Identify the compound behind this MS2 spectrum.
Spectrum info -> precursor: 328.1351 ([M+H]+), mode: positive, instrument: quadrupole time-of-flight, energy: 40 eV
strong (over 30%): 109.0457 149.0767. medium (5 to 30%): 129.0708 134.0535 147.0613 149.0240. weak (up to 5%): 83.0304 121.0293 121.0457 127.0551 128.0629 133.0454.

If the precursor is [M+H]+, then M = 328.1351 - 1.0073 = 327.1278 Da.
Elemental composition C19H18FNO3 (+2.3 ppm, RDBE 11), picked from 47 formulas within 10 ppm.
Observed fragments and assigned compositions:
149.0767 C10H10F+, loss of C9H9NO3
149.0240 C8H5O3+, loss of C11H14FN
147.0613 C10H8F+, loss of C9H11NO3
134.0535 C9H7F+, loss of C10H12NO3
109.0457 C7H6F+, loss of C12H13NO3; fluorobenzyl
Assign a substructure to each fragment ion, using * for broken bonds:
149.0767 *C(c1ccc(F)cc1)C1CC1
149.0240 *C(=O)c1cccc2c1OCO2
147.0613 *C(c1ccc(F)cc1)C1CC1
109.0457 *C(*)c1ccc(F)cc1
Assigned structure CN(C(=O)c1cccc2c1OCO2)C(c1ccc(F)cc1)C1CC1; molecular formula C19H18FNO3.
